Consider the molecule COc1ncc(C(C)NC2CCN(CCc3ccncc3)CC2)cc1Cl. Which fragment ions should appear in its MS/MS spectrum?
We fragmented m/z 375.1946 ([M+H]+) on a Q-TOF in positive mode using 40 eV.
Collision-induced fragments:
mz,intensity,formula
101.0158,3,
106.0660,3,C7H8N+
107.0736,3,C7H9N+
113.1078,5,C6H13N2+
134.0604,2,C8H8NO+
135.0686,6,
135.0925,3,C8H11N2+
142.0428,6,C7H9ClN+
155.0141,3,
170.0377,100,C8H9ClNO+
189.1395,6,
Ion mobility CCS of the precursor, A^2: 186.1
